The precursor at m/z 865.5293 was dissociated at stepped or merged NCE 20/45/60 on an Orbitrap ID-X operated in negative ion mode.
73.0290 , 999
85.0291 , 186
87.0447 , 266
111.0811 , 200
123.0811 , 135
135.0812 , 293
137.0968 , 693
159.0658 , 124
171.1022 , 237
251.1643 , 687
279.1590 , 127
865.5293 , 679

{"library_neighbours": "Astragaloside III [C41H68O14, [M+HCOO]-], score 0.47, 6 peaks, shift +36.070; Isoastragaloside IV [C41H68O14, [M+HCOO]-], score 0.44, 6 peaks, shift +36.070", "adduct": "[M-H]-", "formula": "C47H78O14", "rdbe": "9", "np_class": "Polyketides > Polyethers", "name": "Dianemycin", "smiles": "CC1C(O)CC2(CCC(C)(C3CC(OC4CCC(OC)C(C)O4)C(C)C4(OC(C5OC(O)(CO)C(C)CC5C)CC4C)O3)O2)OC1C(C)C=C(C)C(=O)C(C)CC(C)C(=O)O", "main_genus": "Streptomyces"}
